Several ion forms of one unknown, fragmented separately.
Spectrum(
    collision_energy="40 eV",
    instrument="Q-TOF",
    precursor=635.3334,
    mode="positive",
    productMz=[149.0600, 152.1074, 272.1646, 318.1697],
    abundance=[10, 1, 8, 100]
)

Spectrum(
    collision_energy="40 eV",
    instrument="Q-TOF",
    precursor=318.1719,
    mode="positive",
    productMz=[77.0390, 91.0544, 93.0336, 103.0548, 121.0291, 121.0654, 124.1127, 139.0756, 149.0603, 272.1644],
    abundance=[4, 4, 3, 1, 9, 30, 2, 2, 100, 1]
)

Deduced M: 317.1631 from 635.3334 as [2M+H]+, 317.1646 from 318.1719 as [M+H]+.
1. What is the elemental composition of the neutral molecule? C18H23NO4
2. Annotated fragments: from the [M+H]+ precursor, 149.0603 C9H9O2+, 121.0654 C8H9O+, 121.0291 C7H5O2+, 91.0544 C7H7+, 77.0390 C6H5+
3. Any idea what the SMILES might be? CCOc1cccc(C(=O)N2CC3CCCCC3(C(=O)O)C2)c1
4. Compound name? rac-(3aR,7aR)-2-(3-ethoxybenzoyl)-octahydro-1H-isoindole-3a-carboxylic acid
